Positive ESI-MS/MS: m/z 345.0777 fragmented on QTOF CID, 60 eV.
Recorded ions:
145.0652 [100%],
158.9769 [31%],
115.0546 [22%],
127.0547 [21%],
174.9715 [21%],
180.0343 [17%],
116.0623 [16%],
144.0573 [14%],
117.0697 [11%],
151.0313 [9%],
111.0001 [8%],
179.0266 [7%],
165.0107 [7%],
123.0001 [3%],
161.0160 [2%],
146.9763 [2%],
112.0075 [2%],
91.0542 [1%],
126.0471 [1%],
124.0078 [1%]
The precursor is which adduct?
[M+H]+
What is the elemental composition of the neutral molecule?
C15H18Cl2N2O3
Write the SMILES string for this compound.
CCC(=O)NCC(=O)NC1CCCOc2c1ccc(Cl)c2Cl
